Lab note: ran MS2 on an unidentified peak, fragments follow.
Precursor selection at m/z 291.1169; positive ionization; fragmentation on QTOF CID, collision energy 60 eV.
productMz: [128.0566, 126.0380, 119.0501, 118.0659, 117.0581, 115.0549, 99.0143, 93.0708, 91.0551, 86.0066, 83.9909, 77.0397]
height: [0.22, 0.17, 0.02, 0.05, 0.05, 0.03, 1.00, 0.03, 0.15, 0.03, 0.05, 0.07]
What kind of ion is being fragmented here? [M+H]+. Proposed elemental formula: C15H18N2O2S. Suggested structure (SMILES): CCCc1ncc(C(=O)NCc2ccccc2CO)s1.
